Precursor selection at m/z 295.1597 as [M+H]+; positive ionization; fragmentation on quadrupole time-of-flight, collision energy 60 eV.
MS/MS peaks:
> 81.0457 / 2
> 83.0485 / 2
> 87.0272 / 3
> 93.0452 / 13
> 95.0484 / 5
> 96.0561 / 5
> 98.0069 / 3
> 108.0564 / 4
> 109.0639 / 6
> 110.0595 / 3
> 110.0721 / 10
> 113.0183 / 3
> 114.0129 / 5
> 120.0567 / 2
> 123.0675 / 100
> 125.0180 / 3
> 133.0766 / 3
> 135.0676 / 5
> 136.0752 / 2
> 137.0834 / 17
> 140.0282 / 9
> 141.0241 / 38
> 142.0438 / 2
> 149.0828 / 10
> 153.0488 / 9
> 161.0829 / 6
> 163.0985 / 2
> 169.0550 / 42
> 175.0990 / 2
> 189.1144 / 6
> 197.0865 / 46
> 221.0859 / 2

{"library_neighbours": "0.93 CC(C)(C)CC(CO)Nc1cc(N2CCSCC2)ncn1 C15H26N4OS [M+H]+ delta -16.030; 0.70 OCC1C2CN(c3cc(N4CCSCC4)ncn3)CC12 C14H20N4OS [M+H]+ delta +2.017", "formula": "C14H22N4OS", "groups": "methoxy, thioether, pyrimidine", "smiles": "COC1CCC(Nc2cc(N3CCSCC3)ncn2)C1", "name": "N-(3-methoxycyclopentyl)-6-(thiomorpholin-4-yl)pyrimidin-4-amine"}
